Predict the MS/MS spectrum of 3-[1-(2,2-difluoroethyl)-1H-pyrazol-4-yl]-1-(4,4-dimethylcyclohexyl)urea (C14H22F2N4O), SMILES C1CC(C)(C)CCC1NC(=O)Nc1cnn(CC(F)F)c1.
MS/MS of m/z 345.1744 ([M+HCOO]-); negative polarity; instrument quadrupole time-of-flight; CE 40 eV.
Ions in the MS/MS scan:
78.036 5 | 79.031 6 | 81.033 16 (C5H5O-) | 106.041 7 (C5H4N3-) | 108.020 4 (C4H2N3O-) | 126.046 8 (C5H5FN3-) | 146.053 100 (C5H6F2N3-) | 299.153 2 | 299.170 7 (C14H21F2N4O-)
CCS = 187.2
